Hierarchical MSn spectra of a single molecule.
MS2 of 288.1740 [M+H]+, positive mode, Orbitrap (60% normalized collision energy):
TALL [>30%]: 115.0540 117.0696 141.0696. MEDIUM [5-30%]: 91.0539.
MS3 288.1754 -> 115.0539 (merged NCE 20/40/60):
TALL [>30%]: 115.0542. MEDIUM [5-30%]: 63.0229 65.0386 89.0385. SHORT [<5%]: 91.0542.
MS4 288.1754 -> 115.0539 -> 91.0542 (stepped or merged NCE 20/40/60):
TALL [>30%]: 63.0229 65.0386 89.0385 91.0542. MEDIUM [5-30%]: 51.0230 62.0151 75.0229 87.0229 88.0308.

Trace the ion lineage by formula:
C21H22N+ -(C12H15N)-> C9H7+ -(C2)-> C7H7+
Elemental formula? C21H21N. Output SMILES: CN(CC=Cc1ccccc1)Cc1cccc2ccccc12. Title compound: Naftifine.
